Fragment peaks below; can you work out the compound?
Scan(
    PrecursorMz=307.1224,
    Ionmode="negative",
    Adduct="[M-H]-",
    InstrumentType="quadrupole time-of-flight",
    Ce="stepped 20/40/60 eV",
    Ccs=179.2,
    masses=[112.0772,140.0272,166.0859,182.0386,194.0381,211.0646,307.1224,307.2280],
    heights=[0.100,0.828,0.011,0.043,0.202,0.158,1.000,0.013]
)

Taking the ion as [M-H]-, the neutral mass is 307.1224 + 1.0073 = 308.1297 Da.
Mass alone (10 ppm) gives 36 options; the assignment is C16H21ClN2O2, error +1.7 ppm, RDBE 7.
Breaking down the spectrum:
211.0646 C10H12ClN2O-, loss of C6H8O
194.0381 C10H9ClNO-, loss of C6H11NO
182.0386 C9H9ClNO-, loss of C7H11NO
140.0272 C7H7ClN-, loss of C9H13NO2
112.0772 C6H10NO-, loss of C10H10ClNO
Bond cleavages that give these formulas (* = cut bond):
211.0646 *NCCC(=O)Nc1ccc(C)c(Cl)c1
194.0381 *CCC(=O)Nc1ccc(C)c(Cl)c1
182.0386 *CC(=O)Nc1ccc(C)c(Cl)c1
140.0272 *Nc1ccc(C)c(Cl)c1
Our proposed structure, Cc1ccc(NC(=O)CCNC(=O)C2CCCC2)cc1Cl, matches the formula C16H21ClN2O2.
